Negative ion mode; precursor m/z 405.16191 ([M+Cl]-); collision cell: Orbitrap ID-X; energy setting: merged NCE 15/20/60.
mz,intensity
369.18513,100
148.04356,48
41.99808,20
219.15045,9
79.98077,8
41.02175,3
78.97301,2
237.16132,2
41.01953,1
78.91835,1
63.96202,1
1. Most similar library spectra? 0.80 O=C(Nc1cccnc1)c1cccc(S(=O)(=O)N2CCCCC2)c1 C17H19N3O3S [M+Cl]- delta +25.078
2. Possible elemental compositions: C18H30N2O4S (-0.3 ppm), C11H25ClF2N10 (+1.3 ppm), C13H31ClN6O2S (+2.0 ppm), C16H35O5PS (-4.8 ppm); 32 CHNOPSFCl formulas within 5 ppm
3. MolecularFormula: C18H30N2O4S
4. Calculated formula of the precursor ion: C18H30ClN2O4S-
5. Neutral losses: ClH (hydrogen chloride) to 369.18513
6. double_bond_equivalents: 5
7. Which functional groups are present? amide; sulfonamide
8. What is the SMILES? O=C(NC1CCC(C(=O)NS(=O)(=O)CC2CCC2)CC1)C1CCCC1
9. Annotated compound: N-cyclobutylmethanesulfonyl-4-cyclopentaneamidocyclohexane-1-carboxamide
